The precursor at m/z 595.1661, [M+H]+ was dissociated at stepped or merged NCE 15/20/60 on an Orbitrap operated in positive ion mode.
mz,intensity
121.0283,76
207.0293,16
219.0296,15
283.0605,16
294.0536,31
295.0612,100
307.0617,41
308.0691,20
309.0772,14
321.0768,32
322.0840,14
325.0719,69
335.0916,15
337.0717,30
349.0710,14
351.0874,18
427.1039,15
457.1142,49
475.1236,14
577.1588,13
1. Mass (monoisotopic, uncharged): 594.1585
2. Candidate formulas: C27H30O15 (+0.6 ppm), C23H25F6N6O4P (+1.5 ppm), C14H32Cl2F3N10O6P (+2.6 ppm), C23H29F3N4O9S (-3.2 ppm), C18H28F5N8O5PS (+4.6 ppm); 449 CHNOPSFCl formulas within 5 ppm
3. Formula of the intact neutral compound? C27H30O15
4. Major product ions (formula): 457.1142 C23H21O10+, 325.0719 C18H13O6+, 295.0612 C17H11O5+
5. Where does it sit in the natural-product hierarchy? Shikimates and Phenylpropanoids / Flavonoids / Flavones
6. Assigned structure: O=c1cc(-c2ccc(O)cc2)oc2c(C3OC(CO)C(O)C(O)C3O)c(O)c(C3OC(CO)C(O)C(O)C3O)c(O)c12
7. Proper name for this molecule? Vicenin 2
8. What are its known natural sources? Passiflora incarnata, Citrus reticulata, Citrus deliciosa, Vicia faba, among others
